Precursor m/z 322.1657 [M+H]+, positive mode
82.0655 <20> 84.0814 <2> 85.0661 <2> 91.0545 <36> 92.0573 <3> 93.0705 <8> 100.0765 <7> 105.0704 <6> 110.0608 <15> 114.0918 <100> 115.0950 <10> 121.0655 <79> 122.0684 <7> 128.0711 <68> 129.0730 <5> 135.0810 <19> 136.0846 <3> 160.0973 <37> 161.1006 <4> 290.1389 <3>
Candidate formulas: C18H27NS2 (-0.2 ppm), C14H24FNO6 (-1.1 ppm), C17H23NO5 (+2.5 ppm), C8H22F3N7OS (+8.0 ppm); 24 CHNOPSFCl formulas within 10 ppm
Formula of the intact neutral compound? C17H23NO5
Write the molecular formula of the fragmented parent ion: C17H24NO5+
Top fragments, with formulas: 160.0973 C7H14NO3+, 135.0810 C9H11O+, 128.0711 C6H10NO2+, 121.0655 C8H9O+, 114.0918 C6H12NO+, 110.0608 C6H8NO+, 91.0545 C7H7+, 82.0655 C5H8N+
Loss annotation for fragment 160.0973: C10H10O2
Which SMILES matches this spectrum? COCC1(C(=O)O)CCCN1C(=O)CCc1ccccc1OC
Instrument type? Bruker timsTOF Pro 2
Collision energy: 40 eV
CCS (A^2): 167.2
